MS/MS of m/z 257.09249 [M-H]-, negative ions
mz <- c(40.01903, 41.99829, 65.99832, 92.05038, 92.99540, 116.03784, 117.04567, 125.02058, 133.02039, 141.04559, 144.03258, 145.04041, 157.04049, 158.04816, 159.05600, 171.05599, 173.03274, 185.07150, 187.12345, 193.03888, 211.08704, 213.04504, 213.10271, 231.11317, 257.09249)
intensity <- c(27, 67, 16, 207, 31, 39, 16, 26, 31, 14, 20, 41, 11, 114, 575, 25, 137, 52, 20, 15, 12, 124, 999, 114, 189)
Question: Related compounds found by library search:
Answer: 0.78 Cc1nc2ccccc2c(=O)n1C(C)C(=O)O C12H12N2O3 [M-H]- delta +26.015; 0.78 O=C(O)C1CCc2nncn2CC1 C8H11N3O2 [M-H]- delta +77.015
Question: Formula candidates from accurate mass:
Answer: C11H18ClF3O (-0.2 ppm), C9H15ClN6O (+0.7 ppm), C14H14N2O3 (-2.6 ppm), C14H17ClF2 (+4.2 ppm); 10 CHNOPSFCl formulas within 5 ppm
Question: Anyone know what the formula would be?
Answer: C14H14N2O3
Question: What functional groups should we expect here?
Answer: carboxylic acid, benzene ring, pyrimidine
Question: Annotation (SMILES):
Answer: O=C(O)c1ccc2c(=O)n3c(nc2c1)CCCCC3
Question: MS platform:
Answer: Orbitrap ID-X, MSn scans merged into one pseudo-MS2
Question: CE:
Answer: stepped or merged NCE 20/30/40/60
